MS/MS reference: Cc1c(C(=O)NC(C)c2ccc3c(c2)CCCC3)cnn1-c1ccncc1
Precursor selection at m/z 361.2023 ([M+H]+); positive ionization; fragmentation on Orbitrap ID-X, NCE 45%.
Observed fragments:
```text
203.0930 / 100.0 <C10H11N4O+>
145.0397 / 58.9
186.0664 / 42.4 <C10H8N3O+>
361.2023 / 18.4 <C22H25N4O+>
188.0820 / 15.3 <C10H10N3O+>
159.1170 / 9.9 <C12H15+>
120.0444 / 4.2
201.0770 / 3.1 <C10H9N4O+>
```
